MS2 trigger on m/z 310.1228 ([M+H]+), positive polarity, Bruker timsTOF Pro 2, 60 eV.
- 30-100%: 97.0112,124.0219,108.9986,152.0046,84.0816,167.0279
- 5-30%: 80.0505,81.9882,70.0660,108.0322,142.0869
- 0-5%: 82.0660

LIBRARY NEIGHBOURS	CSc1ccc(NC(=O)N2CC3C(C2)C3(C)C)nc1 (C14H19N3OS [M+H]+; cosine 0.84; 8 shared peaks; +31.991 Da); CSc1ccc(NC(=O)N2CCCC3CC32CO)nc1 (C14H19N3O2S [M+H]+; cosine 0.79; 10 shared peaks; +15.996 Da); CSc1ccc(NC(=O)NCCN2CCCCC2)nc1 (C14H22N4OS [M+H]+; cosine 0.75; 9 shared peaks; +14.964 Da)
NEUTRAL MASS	309.1147
CANDIDATE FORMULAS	C12H13F2N7O (+1.8 ppm), C14H19N3O3S (+2.6 ppm), C14H22ClF2NS (+8.3 ppm); 38 CHNOPSFCl formulas within 10 ppm
FORMULA	C14H19N3O3S
PRECURSOR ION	C14H20N3O3S+
FRAGMENTS	167.0279 C7H7N2OS+, 152.0046 C6H4N2OS+, 124.0219 C6H6NS+, 108.9986 C5H3NS+, 84.0816 C5H10N+
NAME	methyl 1-{[5-(methylsulfanyl)pyridin-2-yl]carbamoyl}piperidine-3-carboxylate
SMILES	COC(=O)C1CCCN(C(=O)Nc2ccc(SC)cn2)C1
